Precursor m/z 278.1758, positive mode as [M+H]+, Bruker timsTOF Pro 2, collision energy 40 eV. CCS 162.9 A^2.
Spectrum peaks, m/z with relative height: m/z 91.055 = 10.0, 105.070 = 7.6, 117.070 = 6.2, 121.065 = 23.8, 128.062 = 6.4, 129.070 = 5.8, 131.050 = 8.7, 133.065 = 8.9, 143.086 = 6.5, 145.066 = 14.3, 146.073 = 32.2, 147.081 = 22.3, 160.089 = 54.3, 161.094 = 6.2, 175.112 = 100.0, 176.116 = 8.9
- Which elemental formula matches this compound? C16H23NO3
- Structure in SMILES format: COc1ccc2c(c1)CCCC2CNC(=O)C(C)OC
- Library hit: 2-methoxy-N-[(6-methoxy-1,2,3,4-tetrahydronaphthalen-1-yl)methyl]propanamide
